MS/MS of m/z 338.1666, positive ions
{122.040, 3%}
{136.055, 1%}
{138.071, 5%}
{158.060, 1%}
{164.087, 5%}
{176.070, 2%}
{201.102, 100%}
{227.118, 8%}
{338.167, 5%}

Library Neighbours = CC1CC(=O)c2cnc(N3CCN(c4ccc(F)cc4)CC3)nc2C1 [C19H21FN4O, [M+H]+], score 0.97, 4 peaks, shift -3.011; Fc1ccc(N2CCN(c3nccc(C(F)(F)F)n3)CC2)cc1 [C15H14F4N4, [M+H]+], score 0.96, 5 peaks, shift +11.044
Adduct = [M+H]+
Formula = C20H20FN3O
Precursor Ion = C20H21FN3O+
Fragments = 227.118 C14H15N2O+; 201.102 C12H13N2O+; 164.087 C10H11FN+
Rdbe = 12
Smiles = Cc1cc(N2CCN(c3ccc(F)cc3)CC2)nc2cc(O)ccc12
Instrument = Orbitrap ID-X
Collision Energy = NCE 45%
